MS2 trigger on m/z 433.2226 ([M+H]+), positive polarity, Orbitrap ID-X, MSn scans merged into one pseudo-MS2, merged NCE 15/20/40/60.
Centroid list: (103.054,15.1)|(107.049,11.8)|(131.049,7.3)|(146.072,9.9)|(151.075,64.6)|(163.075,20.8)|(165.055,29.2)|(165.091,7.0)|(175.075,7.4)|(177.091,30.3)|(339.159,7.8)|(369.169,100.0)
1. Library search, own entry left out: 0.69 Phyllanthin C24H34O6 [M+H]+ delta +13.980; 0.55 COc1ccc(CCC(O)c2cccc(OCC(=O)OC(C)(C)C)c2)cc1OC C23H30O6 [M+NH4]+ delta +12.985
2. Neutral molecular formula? C24H32O7
3. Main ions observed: 369.169 C22H25O5+, 177.091 C11H13O2+, 151.075 C9H11O2+
4. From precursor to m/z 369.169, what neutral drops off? C2H8O2
5. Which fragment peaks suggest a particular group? 107.049 = hydroxybenzyl
6. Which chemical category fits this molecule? Dibenzylbutane lignans
7. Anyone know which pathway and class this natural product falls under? Shikimates and Phenylpropanoids / Lignans
8. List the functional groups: methoxy; benzene ring
9. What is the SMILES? COCC(Cc1ccc(OC)c(OC)c1)C(COC)Cc1cc(OC)c2c(c1)OCO2
10. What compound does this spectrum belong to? Niranthin
11. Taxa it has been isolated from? Phyllanthus niruri, Phyllanthus urinaria, Phyllanthus virgatus, among others
